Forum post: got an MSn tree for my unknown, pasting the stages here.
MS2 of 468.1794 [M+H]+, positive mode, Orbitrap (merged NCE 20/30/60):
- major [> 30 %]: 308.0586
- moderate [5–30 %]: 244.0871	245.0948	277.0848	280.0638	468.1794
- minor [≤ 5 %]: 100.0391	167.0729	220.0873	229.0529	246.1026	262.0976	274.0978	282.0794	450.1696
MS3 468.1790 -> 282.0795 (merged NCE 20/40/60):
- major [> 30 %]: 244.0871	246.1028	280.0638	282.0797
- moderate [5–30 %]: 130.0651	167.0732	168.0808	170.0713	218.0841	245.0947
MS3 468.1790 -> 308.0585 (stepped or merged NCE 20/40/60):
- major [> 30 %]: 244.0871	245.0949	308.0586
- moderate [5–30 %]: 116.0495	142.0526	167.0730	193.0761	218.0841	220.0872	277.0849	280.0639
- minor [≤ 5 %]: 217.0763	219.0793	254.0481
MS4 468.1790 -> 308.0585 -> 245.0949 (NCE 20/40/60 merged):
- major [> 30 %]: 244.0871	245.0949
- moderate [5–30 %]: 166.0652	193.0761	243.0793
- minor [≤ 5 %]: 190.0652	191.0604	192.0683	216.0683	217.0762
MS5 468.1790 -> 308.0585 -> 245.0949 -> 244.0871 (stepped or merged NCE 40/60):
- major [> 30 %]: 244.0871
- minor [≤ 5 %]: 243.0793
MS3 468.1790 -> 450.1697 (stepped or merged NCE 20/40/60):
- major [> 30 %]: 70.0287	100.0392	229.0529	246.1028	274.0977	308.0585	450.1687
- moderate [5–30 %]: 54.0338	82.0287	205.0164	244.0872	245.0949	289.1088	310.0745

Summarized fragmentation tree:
C24H27ClN5O3+ -(C8H14N2O3)-> C16H13ClN3+
C24H27ClN5O3+ -(C7H16N2O2)-> C17H11ClN3O+ -(CClO)-> C16H11N3+ -(H)-> C16H10N3+
C24H27ClN5O3+ -(H2O)-> C24H25ClN5O2+
Identify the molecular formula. C24H26ClN5O3
Annotation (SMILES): O=C(CCCCCCNC(=O)c1cnc(N(c2ccccc2)c2ccccc2Cl)nc1)NO
Compound: Citarinostat
